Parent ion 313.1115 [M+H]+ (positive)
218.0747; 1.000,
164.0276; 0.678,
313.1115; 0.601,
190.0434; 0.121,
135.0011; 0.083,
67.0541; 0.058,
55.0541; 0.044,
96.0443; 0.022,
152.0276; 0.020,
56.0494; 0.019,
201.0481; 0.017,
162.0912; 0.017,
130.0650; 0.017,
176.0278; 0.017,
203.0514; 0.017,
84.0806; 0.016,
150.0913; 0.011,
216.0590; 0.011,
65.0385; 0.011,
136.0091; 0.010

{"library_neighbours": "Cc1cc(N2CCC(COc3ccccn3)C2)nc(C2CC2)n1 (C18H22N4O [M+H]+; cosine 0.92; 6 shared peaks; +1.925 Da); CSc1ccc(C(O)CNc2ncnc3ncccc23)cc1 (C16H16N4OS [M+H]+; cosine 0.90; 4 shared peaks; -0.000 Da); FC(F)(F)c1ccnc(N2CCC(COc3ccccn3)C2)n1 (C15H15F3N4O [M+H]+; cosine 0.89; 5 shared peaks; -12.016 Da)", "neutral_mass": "312.1045", "formula": "C16H16N4OS", "fragments": "218.0747 C11H12N3S+, 190.0434 C9H8N3S+, 164.0276 C7H6N3S+, 135.0011 C6H3N2S+, 67.0541 C5H7+", "smiles": "c1ccc(OCC2CCN(c3ncnc4sccc34)C2)nc1", "name": "2-[(1-{thieno[2,3-d]pyrimidin-4-yl}pyrrolidin-3-yl)methoxy]pyridine", "instrument": "Orbitrap ID-X", "collision_energy": "NCE 20/30/60 merged"}
